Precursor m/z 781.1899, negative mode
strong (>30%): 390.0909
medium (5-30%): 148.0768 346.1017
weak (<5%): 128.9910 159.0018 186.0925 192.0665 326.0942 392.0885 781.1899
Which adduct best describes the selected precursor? [2M-H]-. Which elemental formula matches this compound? C20H19ClFNO4. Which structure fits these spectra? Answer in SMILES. C1CC(NC(=O)CCc2ccc(C(=O)O)cc2)C(c2ccc(Cl)c(F)c2)O1. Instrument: Bruker timsTOF Pro 2. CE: 20/40/60 eV combined. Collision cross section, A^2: 277.6.
